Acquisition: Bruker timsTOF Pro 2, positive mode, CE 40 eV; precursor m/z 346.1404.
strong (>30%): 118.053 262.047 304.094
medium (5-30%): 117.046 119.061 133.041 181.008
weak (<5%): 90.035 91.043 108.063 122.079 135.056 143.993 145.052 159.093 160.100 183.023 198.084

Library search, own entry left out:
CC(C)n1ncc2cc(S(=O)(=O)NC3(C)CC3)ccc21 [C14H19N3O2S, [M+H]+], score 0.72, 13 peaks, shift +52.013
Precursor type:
[M+H]+
Neutral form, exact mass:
345.1323
What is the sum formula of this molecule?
C15H21F2N3O2S
Write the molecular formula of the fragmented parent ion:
C15H22F2N3O2S+
Annotate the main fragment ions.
304.094 C12H16F2N3O2S+, 262.047 C9H10F2N3O2S+, 181.008 C7H5N2O2S+, 122.079 C5H10F2N+
What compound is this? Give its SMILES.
CC(C)N(CC(F)F)S(=O)(=O)c1ccc2c(cnn2C(C)C)c1
